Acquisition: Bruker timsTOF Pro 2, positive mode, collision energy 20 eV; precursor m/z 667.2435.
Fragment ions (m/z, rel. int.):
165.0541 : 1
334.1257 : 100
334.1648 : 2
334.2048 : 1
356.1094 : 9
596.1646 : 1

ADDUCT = [2M+H]+
FORMULA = C18H17F2NO3
SMILES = O=C(COc1ccccc1)N1CC(O)CC1c1ccc(F)c(F)c1
